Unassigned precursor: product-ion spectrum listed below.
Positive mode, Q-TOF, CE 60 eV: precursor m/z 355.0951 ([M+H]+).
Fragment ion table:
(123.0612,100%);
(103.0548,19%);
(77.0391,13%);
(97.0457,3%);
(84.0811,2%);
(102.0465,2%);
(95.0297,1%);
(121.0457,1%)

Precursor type [M+H]+; M(neutral) = 355.0951 - 1.0073 = 354.0878 Da.
Formula: C16H19FN2O2S2, +1.8 ppm, RDBE 8 (one of 126 candidates at 10 ppm).
Main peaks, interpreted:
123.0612 C8H8F+, loss of C8H12N2O2S2
97.0457 C6H6F+, loss of C10H14N2O2S2
77.0391 C6H5+, loss of C10H15FN2O2S2; phenyl
Fragments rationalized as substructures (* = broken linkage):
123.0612 *Cc1ccc(C)c(F)c1
97.0457 *c1ccc(*)c(F)c1
Matched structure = 1-[(3-fluoro-4-methylphenyl)methanesulfonyl]-2-(1,3-thiazol-2-yl)piperidine, C16H19FN2O2S2, Cc1ccc(CS(=O)(=O)N2CCCCC2c2nccs2)cc1F
